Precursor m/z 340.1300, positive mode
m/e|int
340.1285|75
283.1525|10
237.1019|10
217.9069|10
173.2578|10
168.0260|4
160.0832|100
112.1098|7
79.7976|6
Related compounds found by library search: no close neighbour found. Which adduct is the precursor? [M+H]+. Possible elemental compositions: C18H17N3O4 (+2.4 ppm), C16H22FN3S2 (-3.5 ppm), C9H22N7O3PS (-4.5 ppm); 61 CHNOPSFCl formulas within 10 ppm. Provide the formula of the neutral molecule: C18H17N3O4. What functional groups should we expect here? amide; lactam; nitro; benzene ring. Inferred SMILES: Cc1cc([N+](=O)[O-])ccc1C(=O)NC(C)c1ccc2c(c1)CC(=O)N2. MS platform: Bruker timsTOF Pro 2. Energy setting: 20 eV. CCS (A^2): 271.2.
